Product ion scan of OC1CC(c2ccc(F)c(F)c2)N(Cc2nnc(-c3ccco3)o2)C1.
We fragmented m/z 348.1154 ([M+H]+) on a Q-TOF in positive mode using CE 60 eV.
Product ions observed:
W (below 5%): 95.0130	101.0204	115.0545	137.0346 [C6H5N2O2+]	141.0512 [C8H7F2+]	151.0355 [C9H5F2+]	152.0427 [C9H6F2+]	153.0493 [C9H7F2+]	177.0510 [C11H7F2+]	179.0539 [C10H7F2N+]. M (5-30%): 145.0449 [C10H6F+]	147.0605 [C10H8F+]	164.0433 [C10H6F2+]	165.0512 [C10H7F2+]	167.0670 [C10H9F2+]. S (above 30% of base peak): 127.0357 [C7H5F2+].
CCS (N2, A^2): 180.8
